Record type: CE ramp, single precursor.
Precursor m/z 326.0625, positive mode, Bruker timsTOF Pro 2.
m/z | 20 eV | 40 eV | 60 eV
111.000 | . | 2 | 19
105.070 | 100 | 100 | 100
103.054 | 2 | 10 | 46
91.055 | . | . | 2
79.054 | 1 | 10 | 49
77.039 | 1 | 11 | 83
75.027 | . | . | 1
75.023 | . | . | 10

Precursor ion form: [M+H]+. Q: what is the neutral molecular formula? C15H16ClNO3S. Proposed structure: O(C)c1ccc(Cl)cc1S(=O)(=O)NCCc1ccccc1.
